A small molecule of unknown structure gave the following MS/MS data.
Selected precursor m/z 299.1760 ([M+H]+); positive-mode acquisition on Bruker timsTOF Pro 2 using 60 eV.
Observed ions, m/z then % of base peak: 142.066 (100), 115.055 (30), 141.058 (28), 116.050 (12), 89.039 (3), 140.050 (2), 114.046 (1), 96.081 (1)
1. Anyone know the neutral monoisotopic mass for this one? 298.1681
2. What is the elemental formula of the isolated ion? C18H23N2O2+
3. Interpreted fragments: 142.066 C10H8N+; 141.058 C10H7N+
4. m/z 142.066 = C10H8N+
5. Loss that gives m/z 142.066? C8H15NO2
6. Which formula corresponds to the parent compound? C18H22N2O2
7. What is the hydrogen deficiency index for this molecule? 9
8. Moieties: carboxylic acid; tertiary amine; benzene ring; pyridine
9. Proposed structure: O=C(O)CC1CCCN(Cc2cccc3cccnc23)CC1
